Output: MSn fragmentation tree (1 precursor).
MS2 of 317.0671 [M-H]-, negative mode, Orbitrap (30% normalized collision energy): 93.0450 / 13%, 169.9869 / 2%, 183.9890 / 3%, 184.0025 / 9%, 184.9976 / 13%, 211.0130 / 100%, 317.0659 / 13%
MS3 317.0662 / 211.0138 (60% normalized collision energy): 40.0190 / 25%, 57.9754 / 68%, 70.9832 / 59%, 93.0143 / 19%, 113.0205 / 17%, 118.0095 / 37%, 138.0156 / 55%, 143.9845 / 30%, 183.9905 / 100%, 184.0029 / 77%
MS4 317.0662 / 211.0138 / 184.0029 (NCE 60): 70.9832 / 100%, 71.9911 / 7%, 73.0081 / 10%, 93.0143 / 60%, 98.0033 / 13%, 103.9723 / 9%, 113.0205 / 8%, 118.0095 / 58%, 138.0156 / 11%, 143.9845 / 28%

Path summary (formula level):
C15H11F2N4S-, minus C6H6N2 gives C9H5F2N2S-, minus CHN gives C8H4F2NS-
FORMULA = C15H12F2N4S
SMILES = Fc1cc(F)c2nc(NC3CN(c4ccccn4)C3)sc2c1
